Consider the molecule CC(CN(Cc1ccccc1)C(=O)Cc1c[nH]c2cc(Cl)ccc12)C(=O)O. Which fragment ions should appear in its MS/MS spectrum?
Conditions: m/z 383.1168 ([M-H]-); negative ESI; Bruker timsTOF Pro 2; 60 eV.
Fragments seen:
MZ = [73.0307,77.0402,128.0503,150.0121,162.0120,164.0269,192.1044]
intensity = [0.11,0.29,0.07,0.04,1.00,0.17,0.13]
annotation = ["C3H5O2-","C6H5-","C9H6N-","C8H5ClN-","C9H5ClN-","C9H7ClN-","C11H14NO2-"]
